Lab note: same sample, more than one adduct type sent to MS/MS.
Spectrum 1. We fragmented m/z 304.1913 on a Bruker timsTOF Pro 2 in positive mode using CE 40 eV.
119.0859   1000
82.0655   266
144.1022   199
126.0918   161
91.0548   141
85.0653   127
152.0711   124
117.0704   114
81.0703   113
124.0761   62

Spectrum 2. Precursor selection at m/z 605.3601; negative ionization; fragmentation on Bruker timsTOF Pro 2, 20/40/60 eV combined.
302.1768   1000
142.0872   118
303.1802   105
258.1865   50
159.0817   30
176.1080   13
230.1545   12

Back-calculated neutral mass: 303.1840 from 304.1913 as [M+H]+; 303.1837 from 605.3601 as [2M-H]-.
formula	C18H25NO3
fragments	from the [M+H]+ precursor, 144.1022 C7H14NO2+, 126.0918 C7H12NO+, 119.0859 C9H11+, 91.0548 C7H7+, 82.0655 C5H8N+
smiles	Cc1ccccc1C(C)CC(=O)N1CCC(CC(=O)O)CC1
